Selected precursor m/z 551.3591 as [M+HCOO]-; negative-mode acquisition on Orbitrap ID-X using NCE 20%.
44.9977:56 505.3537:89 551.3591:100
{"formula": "C30H50O6", "neutral_losses": "CH2O2 (formic acid from the adduct) to 505.3537", "class": "Lipids and lipid-like molecules / Prenol lipids", "groups": "alcohol", "smiles": "C12(C)CCC(O)C(C)(CO)C1CCC1(C)C2CC=C2C3CC(C)(C)C(O)C(O)C3(CO)C(O)CC21C", "reported_from": "Gymnema sylvestre, Camellia sasanqua and others"}
